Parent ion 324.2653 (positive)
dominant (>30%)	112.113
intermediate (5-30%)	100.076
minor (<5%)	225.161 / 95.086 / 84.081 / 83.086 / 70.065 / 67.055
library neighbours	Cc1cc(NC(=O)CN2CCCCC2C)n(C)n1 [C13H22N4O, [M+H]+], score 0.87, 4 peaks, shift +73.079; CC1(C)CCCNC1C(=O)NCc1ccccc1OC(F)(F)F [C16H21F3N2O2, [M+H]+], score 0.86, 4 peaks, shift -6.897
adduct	[M+H]+
formula	C18H33N3O2
precursor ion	C18H34N3O2+
diagnostic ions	100.076 = methylene-morpholinium; 84.081 = tetrahydropyridinium (piperidine type)
groups	tertiary amine; urea; piperidine; morpholine
smiles	O=C(NC1CCCCC1)N1CCC(CCN2CCOCC2)CC1
name	N-cyclohexyl-4-[2-(morpholin-4-yl)ethyl]piperidine-1-carboxamide
instrument	Bruker timsTOF Pro 2
collision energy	60 eV
ccs	178.4
